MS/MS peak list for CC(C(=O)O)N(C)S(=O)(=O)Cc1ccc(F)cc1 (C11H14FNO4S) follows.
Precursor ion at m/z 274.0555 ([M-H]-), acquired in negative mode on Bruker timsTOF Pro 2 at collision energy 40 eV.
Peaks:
63.9616; 11 = O2S- | 79.9564; 7 = O3S- | 92.9884; 6 = CH3NO2S- | 95.0296; 3 = C6H4F- | 102.0555; 100 = C4H8NO2- | 108.0377; 3 = C7H5F- | 109.0452; 2 = C7H6F- | 153.0357; 2 | 173.0066; 3
CCS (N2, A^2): 164.8
